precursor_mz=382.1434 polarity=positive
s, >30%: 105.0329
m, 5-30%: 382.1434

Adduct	[M+H]+
Candidate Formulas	C25H19NO3 (-1.0 ppm), C16H25ClFNO6 (+1.8 ppm), C18H19N7OS (-2.8 ppm); 57 CHNOPSFCl formulas within 5 ppm
Formula	C25H19NO3
Precursor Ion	C25H20NO3+
Diagnostic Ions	105.0329 = benzoyl
Smiles	O=C(Oc1c(-c2ccccc2)c(=O)n2c3c(cccc13)CCC2)c1ccccc1
Instrument	Orbitrap ID-X
Collision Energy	NCE 30%
